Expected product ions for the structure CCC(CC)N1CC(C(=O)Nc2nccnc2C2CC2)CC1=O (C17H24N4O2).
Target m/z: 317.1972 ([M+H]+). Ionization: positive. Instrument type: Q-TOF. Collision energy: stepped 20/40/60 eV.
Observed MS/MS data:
strong (>30%): 100.113 [C6H14N+] 136.088 [C7H10N3+] 190.098 [C10H12N3O+] 218.093 [C11H12N3O2+] 247.119 [C12H15N4O2+] 317.198 [C17H25N4O2+]
medium (5-30%): 84.045 [C4H6NO+] 112.040 [C5H6NO2+] 119.061 [C7H7N2+] 121.065 [C8H9O+] 172.087 [C10H10N3+] 182.118 [C10H16NO2+]
